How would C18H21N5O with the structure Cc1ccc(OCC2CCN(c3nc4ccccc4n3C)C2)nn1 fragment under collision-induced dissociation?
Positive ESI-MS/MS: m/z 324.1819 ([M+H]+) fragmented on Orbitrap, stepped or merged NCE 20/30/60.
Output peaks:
| m/z | Int. |
| :-: | :-: |
| 324.1816 | 30 |
| 225.0659 | 4 |
| 214.1338 | 100 |
| 186.1024 | 10 |
| 184.0869 | 11 |
| 160.0867 | 46 |
| 106.0288 | 2 |
| 100.1116 | 6 |
